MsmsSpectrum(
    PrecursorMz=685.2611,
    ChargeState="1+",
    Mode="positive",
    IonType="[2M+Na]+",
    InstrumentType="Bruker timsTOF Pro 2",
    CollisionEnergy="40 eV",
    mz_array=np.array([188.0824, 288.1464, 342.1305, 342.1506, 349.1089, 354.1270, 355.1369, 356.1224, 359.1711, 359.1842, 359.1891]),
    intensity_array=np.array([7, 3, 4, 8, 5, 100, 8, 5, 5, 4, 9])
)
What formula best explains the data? C17H21N3O2S. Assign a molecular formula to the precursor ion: C34H42N6NaO4S2+. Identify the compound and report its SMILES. C(NC(=O)CCc1c(C)nc(=O)[nH]c1C)c1ccc(SC)cc1.
